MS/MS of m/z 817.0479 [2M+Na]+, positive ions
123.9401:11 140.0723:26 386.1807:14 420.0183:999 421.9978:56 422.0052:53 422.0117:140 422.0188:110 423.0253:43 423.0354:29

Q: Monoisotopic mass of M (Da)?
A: 397.0288
Q: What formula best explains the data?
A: C19H12ClN3O3S
Q: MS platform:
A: Bruker timsTOF Pro 2
Q: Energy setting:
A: 60 eV
Q: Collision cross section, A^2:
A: 253.2
